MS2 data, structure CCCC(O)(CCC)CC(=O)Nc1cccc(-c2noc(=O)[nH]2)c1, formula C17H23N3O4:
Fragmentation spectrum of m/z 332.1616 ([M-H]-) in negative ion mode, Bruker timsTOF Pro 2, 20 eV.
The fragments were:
productMz = [176.047, 218.057, 132.056, 332.165, 175.049, 90.034];
h = [1000, 938, 533, 125, 31, 30];
CCS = 201.5
